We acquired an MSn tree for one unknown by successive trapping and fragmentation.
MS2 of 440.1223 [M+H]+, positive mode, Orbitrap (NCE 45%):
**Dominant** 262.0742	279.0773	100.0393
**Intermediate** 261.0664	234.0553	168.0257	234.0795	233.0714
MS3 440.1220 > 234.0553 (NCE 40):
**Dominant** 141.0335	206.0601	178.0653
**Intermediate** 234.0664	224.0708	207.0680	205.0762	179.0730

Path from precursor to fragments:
C23H17F3N3O3+ -(C8H9F3N2O)-> C15H8NO2+
Q: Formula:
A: C23H16F3N3O3
Q: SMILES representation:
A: O=C(Nc1cccc(C(F)(F)F)c1)c1cccc2cc(Oc3cc(CO)ncn3)ccc12
